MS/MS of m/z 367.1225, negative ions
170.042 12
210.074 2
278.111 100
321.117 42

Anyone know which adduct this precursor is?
[M+HCOO]-
Formulas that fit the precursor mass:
C15H16F2N4O2 (+0.5 ppm), C14H23FO5S (-2.3 ppm), C19H24Cl2 (-3.8 ppm), C15H19FN4OS (-6.4 ppm); 53 CHNOPSFCl formulas within 10 ppm
Predicted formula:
C15H16F2N4O2
Which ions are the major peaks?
321.117 C15H15F2N4O2-; 278.111 C14H14F2N3O-; 170.042 C8H6F2NO-
Deduced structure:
O=C(NCCCn1ccnc1)NC1COc2cc(F)cc(F)c21
Which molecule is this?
3-(4,6-difluoro-2,3-dihydro-1-benzofuran-3-yl)-1-[3-(1H-imidazol-1-yl)propyl]urea
Which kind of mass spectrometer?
Bruker timsTOF Pro 2
CE:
20 eV
Collision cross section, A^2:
184.4
